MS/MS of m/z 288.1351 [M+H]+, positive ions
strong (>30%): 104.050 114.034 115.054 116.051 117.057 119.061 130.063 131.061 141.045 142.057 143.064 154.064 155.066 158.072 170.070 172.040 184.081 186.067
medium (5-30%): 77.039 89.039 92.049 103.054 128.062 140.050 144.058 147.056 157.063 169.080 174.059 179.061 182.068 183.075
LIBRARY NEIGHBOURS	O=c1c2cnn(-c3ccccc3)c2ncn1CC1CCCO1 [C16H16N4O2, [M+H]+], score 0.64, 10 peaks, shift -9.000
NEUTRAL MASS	287.1270
FORMULA	C15H17N3O3
SMILES	Nc1[nH]nc(C2CCCOC2)c1-c1ccc2c(c1)OCO2
INSTRUMENT	Bruker timsTOF Pro 2
COLLISION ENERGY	60 eV
CCS	169.3
